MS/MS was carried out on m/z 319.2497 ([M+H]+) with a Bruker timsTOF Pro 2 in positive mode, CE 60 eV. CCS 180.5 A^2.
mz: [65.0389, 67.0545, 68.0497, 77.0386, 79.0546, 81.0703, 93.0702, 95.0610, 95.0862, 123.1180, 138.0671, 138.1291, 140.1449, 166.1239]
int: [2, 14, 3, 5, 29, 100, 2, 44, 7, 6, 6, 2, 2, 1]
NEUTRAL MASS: 318.2420
CANDIDATE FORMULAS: C18H30N4O (+1.5 ppm), C18H38S2 (+2.9 ppm), C17H34O5 (+5.7 ppm), C11H27FN10 (+6.3 ppm); 9 CHNOPSFCl formulas within 10 ppm
FORMULA: C18H30N4O
FRAGMENTS: 138.0671 C6H8N3O+; 123.1180 C9H15+; 95.0862 C7H11+; 95.0610 C5H7N2+; 81.0703 C6H9+; 79.0546 C6H7+; 77.0386 C6H5+; 67.0545 C5H7+
SMILES: CC1CC2CCCCC2N1C(=O)NCCc1ccn(C(C)C)n1
NAME: 2-methyl-N-{2-[1-(propan-2-yl)-1H-pyrazol-3-yl]ethyl}-octahydro-1H-indole-1-carboxamide
